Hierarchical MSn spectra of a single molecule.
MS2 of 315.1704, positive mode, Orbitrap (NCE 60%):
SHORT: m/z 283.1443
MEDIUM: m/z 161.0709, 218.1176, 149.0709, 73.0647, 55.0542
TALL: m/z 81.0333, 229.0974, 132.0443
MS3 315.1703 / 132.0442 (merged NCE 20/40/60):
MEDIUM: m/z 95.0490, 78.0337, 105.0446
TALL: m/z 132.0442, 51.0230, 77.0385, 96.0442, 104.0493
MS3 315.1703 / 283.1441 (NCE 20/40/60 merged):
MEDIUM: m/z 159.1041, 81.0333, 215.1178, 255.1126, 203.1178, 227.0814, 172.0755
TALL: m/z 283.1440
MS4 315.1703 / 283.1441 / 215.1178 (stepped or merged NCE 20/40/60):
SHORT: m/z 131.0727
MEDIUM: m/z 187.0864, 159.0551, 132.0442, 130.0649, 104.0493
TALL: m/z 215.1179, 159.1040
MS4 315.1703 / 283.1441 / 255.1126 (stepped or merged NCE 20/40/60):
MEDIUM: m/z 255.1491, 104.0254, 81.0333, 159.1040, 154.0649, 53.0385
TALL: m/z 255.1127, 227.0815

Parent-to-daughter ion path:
C18H23N2O3+, minus C10H17NO2 gives C8H6NO+
C18H23N2O3+, minus CH4O gives C17H19N2O2+, minus C4H4O gives C13H15N2O+
C18H23N2O3+, minus CH4O gives C17H19N2O2+, minus C2H4 gives C15H15N2O2+
adduct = [M+H]+
formula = C18H22N2O3
smiles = COC1CCN(c2ccc(C(=O)NCc3ccco3)cc2)CC1
